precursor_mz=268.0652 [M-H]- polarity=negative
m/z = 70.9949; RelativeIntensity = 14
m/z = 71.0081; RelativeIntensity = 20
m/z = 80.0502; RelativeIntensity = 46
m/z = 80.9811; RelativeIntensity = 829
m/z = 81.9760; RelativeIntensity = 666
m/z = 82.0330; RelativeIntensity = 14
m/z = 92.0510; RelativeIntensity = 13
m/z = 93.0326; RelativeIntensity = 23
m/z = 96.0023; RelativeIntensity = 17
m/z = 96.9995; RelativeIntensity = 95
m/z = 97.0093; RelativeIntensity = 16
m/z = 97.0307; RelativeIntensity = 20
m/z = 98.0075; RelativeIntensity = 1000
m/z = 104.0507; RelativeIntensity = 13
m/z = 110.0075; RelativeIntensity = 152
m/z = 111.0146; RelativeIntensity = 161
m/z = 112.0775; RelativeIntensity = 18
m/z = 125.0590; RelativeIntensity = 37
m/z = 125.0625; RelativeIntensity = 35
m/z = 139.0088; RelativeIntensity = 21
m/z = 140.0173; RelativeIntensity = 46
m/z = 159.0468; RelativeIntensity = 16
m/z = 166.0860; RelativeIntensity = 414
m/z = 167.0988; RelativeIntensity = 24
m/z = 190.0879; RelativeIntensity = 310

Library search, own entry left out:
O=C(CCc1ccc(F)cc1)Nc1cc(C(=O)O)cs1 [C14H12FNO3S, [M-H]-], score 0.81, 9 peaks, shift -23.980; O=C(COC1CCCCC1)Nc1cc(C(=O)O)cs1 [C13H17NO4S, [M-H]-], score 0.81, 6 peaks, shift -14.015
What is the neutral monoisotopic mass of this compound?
269.0722
Which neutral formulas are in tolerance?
C10H9F2N5O2 (+0.2 ppm), C12H15NO4S (+1.1 ppm), C11H13FN3O2P (-1.7 ppm), C9H16FNO5S (-3.1 ppm), C14H17Cl2N (-4.9 ppm); 23 CHNOPSFCl formulas within 10 ppm
Identify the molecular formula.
C12H15NO4S
Which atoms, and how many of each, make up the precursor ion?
C12H14NO4S-
Main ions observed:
111.0146 C5H5NS-; 110.0075 C5H4NS-; 98.0075 C4H4NS-; 96.9995 C4H3NS-; 80.9811 C4HS-
Groups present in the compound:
carboxylic acid, amide, thiophene
Canonical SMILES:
O=C(CC1CCOCC1)Nc1cc(C(=O)O)cs1
MS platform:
Bruker timsTOF Pro 2
Collision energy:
60 eV
CCS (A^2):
163.6
